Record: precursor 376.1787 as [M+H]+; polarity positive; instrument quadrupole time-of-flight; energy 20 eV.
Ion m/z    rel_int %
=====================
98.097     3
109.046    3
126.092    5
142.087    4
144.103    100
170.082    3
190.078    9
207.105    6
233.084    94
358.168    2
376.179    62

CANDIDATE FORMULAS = C18H22FN5O3 (+2.0 ppm), C14H27F2NO8 (+2.5 ppm), C10H26FN7O5S (+3.8 ppm), C13H31ClN3O5P (+6.5 ppm), C12H31Cl2N7S (-6.5 ppm); 70 CHNOPSFCl formulas within 10 ppm
FORMULA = C18H22FN5O3
RDBE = 10
SMILES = CC1CC(C(=O)O)CN(C(=O)NCc2ncn(Cc3cccc(F)c3)n2)C1
